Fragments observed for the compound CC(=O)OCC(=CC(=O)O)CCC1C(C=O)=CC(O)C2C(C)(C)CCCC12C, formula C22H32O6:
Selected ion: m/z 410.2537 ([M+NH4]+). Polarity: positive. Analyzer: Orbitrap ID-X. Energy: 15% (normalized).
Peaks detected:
mass: 187.1484 height: 7 id: C14H19+
mass: 215.1066 height: 11 id: C14H15O2+
mass: 285.1852 height: 37 id: C19H25O2+
mass: 297.1853 height: 37 id: C20H25O2+
mass: 315.1956 height: 98 id: C20H27O3+
mass: 333.2060 height: 100 id: C20H29O4+
mass: 357.2057 height: 22 id: C22H29O4+
mass: 375.2167 height: 38 id: C22H31O5+
